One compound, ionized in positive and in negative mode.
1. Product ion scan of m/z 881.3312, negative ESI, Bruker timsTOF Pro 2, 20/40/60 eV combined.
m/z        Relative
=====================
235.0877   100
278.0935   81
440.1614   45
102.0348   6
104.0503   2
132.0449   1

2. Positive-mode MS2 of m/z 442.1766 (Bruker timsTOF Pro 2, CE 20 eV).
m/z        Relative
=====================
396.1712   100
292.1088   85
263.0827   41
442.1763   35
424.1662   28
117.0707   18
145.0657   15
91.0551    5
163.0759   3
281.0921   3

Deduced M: 441.1692 from 881.3312 as [2M-H]-; 441.1693 from 442.1766 as [M+H]+.
{"formula": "C26H23N3O4", "fragments": "from the [M+H]+ precursor, 424.1662 C26H22N3O3+; 396.1712 C25H22N3O2+; 292.1088 C17H14N3O2+; 263.0827 C16H11N2O2+; 117.0707 C9H9+", "smiles": "Cc1ccc(C(CNC(=O)c2nn(Cc3ccccc3)c(=O)c3ccccc23)C(=O)O)cc1"}
